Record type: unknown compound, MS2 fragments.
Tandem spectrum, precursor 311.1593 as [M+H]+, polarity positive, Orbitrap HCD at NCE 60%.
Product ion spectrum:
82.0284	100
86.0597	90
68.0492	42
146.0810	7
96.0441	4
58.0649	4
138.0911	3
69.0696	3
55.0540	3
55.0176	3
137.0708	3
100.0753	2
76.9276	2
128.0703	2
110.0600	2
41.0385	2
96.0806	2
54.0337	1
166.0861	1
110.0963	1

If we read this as [M+H]+, the neutral should be 311.1593 - 1.0073 = 310.1520 Da.
Candidates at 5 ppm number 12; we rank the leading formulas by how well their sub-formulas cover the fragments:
C15H22N2O5 -2.7 ppm, 99%
C9H23N6O4P +0.6 ppm, 98%
C16H23FN2OS +1.6 ppm, 96%
C13H24F2N2O2S -2.0 ppm, 95%
C10H23ClN6O3 0.0 ppm, 58%
Highest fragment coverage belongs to C15H22N2O5, which deviates by -2.7 ppm and has RDBE 6.
Diagnostic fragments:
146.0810 C6H12NO3+, loss of C9H11NO2
138.0911 C8H12NO+, loss of C7H11NO4
96.0441 C5H6NO+, loss of C10H17NO4
86.0597 C4H8NO+, loss of C11H15NO4
82.0284 C4H4NO+, loss of C11H19NO4
68.0492 C4H6N+, loss of C11H17NO5
58.0649 C3H8N+, loss of C12H15NO5
The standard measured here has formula C15H22N2O5 and structure COC(=O)C1CC(O)CN1C(=O)C(c1cc(C)no1)C(C)C.
